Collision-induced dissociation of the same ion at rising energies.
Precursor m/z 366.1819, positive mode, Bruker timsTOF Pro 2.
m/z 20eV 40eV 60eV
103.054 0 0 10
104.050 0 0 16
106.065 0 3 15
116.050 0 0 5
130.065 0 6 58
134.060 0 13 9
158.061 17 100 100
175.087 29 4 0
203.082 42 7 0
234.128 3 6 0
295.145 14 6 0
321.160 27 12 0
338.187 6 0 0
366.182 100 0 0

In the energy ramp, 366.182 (C21H24N3O3+) starts as the base peak and 158.061 (C10H8NO+) ends as it.
Which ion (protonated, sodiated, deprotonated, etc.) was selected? [M+H]+
Label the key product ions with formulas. 321.160 C20H21N2O2+; 295.145 C18H19N2O2+; 203.082 C11H11N2O2+; 175.087 C10H11N2O+; 158.061 C10H8NO+; 134.060 C8H8NO+; 130.065 C9H8N+; 106.065 C7H8N+
Based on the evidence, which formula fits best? C21H23N3O3
Identified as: 3-amino-7-(2-phenylmorpholine-4-carbonyl)-2,3,4,5-tetrahydro-1H-1-benzazepin-2-one
Connectivity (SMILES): NC1CCc2cc(C(=O)N3CCOC(c4ccccc4)C3)ccc2NC1=O
